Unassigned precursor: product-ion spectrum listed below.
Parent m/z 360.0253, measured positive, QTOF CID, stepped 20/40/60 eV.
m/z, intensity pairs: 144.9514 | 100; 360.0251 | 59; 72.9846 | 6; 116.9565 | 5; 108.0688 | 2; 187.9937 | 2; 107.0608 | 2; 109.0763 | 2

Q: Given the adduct [M+H]+, what is the neutral mass? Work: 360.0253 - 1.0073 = 359.0180 Da.
Formula: C13H14ClN3O3S2, +4.2 ppm, RDBE 8 (one of 147 candidates at 10 ppm).
What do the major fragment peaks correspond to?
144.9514 C5H2ClOS+, loss of C8H13N3O2S
116.9565 C4H2ClS+, loss of C9H13N3O3S
Structural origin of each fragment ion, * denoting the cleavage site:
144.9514 *C(=O)c1ccc(Cl)s1
116.9565 *c1ccc(Cl)s1
Answer: C13H14ClN3O3S2, Cn1cc(C2CS(=O)(=O)CCN2C(=O)c2ccc(Cl)s2)cn1
